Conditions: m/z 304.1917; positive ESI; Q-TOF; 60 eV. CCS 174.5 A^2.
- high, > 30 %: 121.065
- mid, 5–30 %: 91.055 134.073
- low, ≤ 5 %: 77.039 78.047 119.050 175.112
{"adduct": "[M+H]+", "formula": "C18H25NO3", "smiles": "COc1ccc(C2(C(=O)NCC3CCCO3)CCCC2)cc1"}
